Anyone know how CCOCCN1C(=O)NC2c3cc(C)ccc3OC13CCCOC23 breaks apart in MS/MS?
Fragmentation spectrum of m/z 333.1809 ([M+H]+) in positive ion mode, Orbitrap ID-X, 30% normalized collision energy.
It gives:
<87.0552, 8>
<90.0912, 9>
<145.0648, 3>
<151.0866, 4>
<170.0813, 3>
<171.0806, 4>
<173.0963, 4>
<201.0911, 100>
<218.1178, 8>
<244.0969, 3>
<287.1394, 58>
<333.1812, 10>
